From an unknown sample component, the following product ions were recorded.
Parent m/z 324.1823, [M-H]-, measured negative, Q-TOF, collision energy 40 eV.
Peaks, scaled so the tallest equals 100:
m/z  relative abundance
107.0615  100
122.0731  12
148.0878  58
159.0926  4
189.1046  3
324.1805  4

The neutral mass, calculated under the [M-H]- assumption, is 324.1823 + 1.0073 = 325.1896 Da.
10 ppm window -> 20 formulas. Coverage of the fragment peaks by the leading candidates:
C13H23F4N5 +1.9 ppm, 63%
C18H23N5O -2.1 ppm, 100%
C15H24FN5O2 -5.6 ppm, 100%
C16H28N3O2P -7.2 ppm, 100%
C17H28ClN3O -7.7 ppm, 100%
Parsimony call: C18H23N5O (-2.1 ppm, RDBE 10) beats C15H24FN5O2, which covers the fragments equally but needs more heteroatom kinds.
Going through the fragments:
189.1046 C11H13N2O-, loss of C7H9N3
159.0926 C10H11N2-, loss of C8H11N3O
148.0878 C8H10N3-, loss of C10H12N2O
122.0731 C6H8N3-, loss of C12H14N2O
107.0615 C6H7N2-, loss of C12H15N3O
Which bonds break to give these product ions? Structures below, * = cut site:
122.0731 *N(*)c1cc(C)nc(C)n1
Compound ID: 1-(2,6-dimethylpyrimidin-4-yl)-N-(6-methylpyridin-2-yl)piperidine-3-carboxamide; molecular formula C18H23N5O; SMILES Cc1cccc(NC(=O)C2CCCN(c3cc(C)nc(C)n3)C2)n1
